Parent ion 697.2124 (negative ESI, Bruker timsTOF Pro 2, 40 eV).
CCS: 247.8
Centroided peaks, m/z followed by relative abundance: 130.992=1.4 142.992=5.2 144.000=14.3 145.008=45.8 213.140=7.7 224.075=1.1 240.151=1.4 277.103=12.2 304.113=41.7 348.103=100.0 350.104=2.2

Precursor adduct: [2M-H]-. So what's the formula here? C16H19N3O4S. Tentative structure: Cc1cc(C)c2c(c1)N(S(=O)(=O)c1cnn(CC(=O)O)c1)CCC2.
